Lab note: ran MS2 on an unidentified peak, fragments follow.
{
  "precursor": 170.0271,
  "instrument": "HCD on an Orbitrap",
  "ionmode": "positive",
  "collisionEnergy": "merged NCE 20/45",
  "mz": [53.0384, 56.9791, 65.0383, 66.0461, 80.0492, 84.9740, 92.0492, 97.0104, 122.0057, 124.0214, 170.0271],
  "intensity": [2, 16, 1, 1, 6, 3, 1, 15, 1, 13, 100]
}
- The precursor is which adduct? [M+H]+
- Formula: C7H7NO2S
- Elucidated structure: C1(c2nc(C(=O)O)cs2)CC1
